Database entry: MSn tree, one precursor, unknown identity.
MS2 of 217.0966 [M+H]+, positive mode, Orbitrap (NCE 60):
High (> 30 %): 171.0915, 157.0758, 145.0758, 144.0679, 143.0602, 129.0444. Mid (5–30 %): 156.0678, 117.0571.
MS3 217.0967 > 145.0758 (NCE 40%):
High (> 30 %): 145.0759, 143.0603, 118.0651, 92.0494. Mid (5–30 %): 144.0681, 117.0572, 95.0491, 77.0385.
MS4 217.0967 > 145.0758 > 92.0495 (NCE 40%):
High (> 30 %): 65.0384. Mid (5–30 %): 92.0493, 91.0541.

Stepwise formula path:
C12H13N2O2+ -(C3H4O2)-> C9H9N2+ -(C3H3N)-> C6H6N+
Q: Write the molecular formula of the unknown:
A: C12H12N2O2
Q: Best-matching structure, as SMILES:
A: CC(Cc1cnc2ccccc2n1)C(=O)O
